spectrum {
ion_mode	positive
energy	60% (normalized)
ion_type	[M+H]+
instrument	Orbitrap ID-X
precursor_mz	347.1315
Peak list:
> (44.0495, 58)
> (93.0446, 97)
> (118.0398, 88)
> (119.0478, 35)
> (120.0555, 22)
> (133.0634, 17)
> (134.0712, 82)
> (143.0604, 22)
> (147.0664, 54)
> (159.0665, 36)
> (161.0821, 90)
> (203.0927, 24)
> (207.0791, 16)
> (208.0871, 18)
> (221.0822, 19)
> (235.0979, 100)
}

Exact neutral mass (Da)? 346.1241
Suggest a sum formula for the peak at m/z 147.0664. C7H7N4+
What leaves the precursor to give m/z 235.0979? C3H6F2O2
Provide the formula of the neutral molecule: C17H16F2N4O2
Functional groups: aniline nitrogen, benzene ring, morpholine, pyrimidine
Proposed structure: FC(F)Oc1cccc(C2CN(c3ncnc4[nH]ccc34)CCO2)c1
Known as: 2-[3-(difluoromethoxy)phenyl]-4-{7H-pyrrolo[2,3-d]pyrimidin-4-yl}morpholine
